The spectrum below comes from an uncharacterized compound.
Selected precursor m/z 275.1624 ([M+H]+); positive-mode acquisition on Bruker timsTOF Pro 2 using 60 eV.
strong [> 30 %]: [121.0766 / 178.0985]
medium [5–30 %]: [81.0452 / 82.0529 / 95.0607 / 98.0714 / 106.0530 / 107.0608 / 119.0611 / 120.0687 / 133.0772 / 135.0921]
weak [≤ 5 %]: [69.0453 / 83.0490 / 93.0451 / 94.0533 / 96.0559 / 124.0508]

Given [M+H]+, one obtains M = 275.1624 - 1.0073 = 274.1551 Da.
Even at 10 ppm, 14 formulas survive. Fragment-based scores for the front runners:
C10H19FN6O2 -0.8 ppm, 78%
C11H23N4O2P -2.7 ppm, 80%
C13H18N6O +3.3 ppm, 97%
The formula C13H18N6O best accounts for the observed fragments, at +3.3 ppm and RDBE 8.
Main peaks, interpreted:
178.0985 C9H12N3O+, loss of C4H7N3
135.0921 C8H11N2+, loss of C5H8N4O
121.0766 C7H9N2+, loss of C6H10N4O
120.0687 C7H8N2+, loss of C6H11N4O
119.0611 C7H7N2+, loss of C6H12N4O
107.0608 C6H7N2+, loss of C7H12N4O
95.0607 C5H7N2+, loss of C8H12N4O
82.0529 C4H6N2+, loss of C9H13N4O
81.0452 C4H5N2+, loss of C9H14N4O
Annotated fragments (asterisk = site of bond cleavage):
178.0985 *C(=O)NCC1CCn2ccnc2C1
135.0921 *CC1CCn2ccnc2C1
121.0766 *C1CCn2ccnc2C1
120.0687 *C1CCn2ccnc2C1
Here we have 1-({5H,6H,7H,8H-imidazo[1,2-a]pyridin-7-yl}methyl)-3-(1-methyl-1H-pyrazol-3-yl)urea, C13H18N6O, whose SMILES is Cn1ccc(NC(=O)NCC2CCn3ccnc3C2)n1.
